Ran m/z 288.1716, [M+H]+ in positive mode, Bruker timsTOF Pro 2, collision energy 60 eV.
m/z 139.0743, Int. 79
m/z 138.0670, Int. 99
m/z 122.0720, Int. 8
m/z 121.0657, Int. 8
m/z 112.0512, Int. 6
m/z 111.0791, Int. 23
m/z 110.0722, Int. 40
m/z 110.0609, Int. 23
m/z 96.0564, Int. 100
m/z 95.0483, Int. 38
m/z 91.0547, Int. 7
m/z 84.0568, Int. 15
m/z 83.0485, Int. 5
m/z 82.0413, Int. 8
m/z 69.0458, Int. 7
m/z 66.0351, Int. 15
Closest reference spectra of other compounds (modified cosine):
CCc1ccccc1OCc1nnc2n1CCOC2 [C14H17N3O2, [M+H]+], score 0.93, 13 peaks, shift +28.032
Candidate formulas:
C16H21N3O2 (+3.3 ppm), C13H25ClF3N (+5.4 ppm), C11H19F2N7 (-9.3 ppm); 15 CHNOPSFCl formulas within 10 ppm
State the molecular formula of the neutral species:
C16H21N3O2
Which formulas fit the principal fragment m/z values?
138.0670 C6H8N3O+, 122.0720 C6H8N3+, 121.0657 C8H9O+, 110.0722 C5H8N3+, 96.0564 C4H6N3+, 91.0547 C7H7+, 84.0568 C3H6N3+, 82.0413 C3H4N3+
Give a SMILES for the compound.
Cc1ccc(C(C)C)c(OCc2nnc3n2CCOC3)c1
